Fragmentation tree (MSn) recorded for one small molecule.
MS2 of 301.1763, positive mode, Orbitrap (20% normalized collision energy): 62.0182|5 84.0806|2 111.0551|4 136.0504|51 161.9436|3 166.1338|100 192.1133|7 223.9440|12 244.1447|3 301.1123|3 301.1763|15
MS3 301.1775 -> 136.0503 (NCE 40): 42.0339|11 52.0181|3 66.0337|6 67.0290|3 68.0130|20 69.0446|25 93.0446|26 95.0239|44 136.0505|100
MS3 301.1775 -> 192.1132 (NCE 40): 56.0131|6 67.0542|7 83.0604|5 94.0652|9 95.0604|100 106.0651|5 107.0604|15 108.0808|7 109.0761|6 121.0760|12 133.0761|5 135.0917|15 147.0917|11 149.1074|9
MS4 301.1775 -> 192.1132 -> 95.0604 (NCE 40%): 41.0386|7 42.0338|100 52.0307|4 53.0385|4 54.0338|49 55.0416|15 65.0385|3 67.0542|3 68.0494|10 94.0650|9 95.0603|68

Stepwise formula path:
C15H21N6O+ -(C9H15N3)-> C6H6N3O+
C15H21N6O+ -(C5H7N3)-> C10H14N3O+ -(C5H7NO)-> C5H7N2+
1. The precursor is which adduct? [M+H]+
2. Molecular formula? C15H20N6O
3. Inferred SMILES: Cc1nccc(NC(=O)N2CCC(c3cnn(C)c3)CC2)n1
